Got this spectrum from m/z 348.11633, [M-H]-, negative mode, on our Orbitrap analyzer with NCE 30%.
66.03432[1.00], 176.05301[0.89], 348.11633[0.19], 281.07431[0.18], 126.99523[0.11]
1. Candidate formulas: C13H21F5NO2P (+1.7 ppm), C12H23N5O3S2 (-1.8 ppm), C10H23ClF2N5O2P (-2.8 ppm), C20H19N3OS (-3.7 ppm), C12H26ClFNO5P (+4.3 ppm); 39 CHNOPSFCl formulas within 5 ppm
2. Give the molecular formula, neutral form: C20H19N3OS
3. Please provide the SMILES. Cn1ccc2cc(NC(=O)CC(c3ccsc3)n3cccc3)ccc21
